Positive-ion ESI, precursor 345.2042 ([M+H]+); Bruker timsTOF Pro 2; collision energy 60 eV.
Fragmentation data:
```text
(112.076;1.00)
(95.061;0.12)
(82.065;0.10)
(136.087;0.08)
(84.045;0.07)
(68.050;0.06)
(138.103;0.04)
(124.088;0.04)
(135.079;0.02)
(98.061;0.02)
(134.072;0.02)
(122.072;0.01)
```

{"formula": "C17H24N6O2", "smiles": "CC1OCCN(Cc2nnc(C3CC3)n2C)C1c1nc(C2CC2)no1"}
